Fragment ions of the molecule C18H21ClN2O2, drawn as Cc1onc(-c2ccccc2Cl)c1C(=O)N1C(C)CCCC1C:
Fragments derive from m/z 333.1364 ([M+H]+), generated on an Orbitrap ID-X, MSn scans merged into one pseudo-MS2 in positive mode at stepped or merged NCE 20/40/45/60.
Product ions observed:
72.9839=7
75.0228=33 (C6H3+)
110.9995=7 (C6H4Cl+)
114.0338=6
115.0416=6
122.9995=30
129.0101=10
139.0057=18
150.0104=44 (C8H5ClN+)
178.0054=100 (C9H5ClNO+)
220.0162=6 (C11H7ClNO2+)
333.1363=45 (C18H22ClN2O2+)
